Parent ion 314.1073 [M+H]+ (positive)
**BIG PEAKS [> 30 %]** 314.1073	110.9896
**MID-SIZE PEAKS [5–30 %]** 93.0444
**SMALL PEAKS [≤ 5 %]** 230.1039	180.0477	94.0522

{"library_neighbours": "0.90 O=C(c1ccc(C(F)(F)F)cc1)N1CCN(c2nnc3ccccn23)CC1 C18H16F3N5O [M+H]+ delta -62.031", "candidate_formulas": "C16H21Cl2NO (0.0 ppm), C15H15N5OS (+0.9 ppm), C12H16FN5O2S (-2.7 ppm), C14H20ClN3OS (-4.9 ppm); 22 CHNOPSFCl formulas within 5 ppm", "formula": "C15H15N5OS", "fragments": "230.1039 C11H12N5O+, 110.9896 C5H3OS+, 93.0444 C5H5N2+", "smiles": "O=C(c1cccs1)N1CCN(c2nnc3ccccn23)CC1", "name": "1-(THIOPHENE-2-CARBONYL)-4-{[1,2,4]TRIAZOLO[4,3-A]PYRIDIN-3-YL}PIPERAZINE", "instrument": "Orbitrap ID-X", "collision_energy": "merged NCE 20/45/60"}
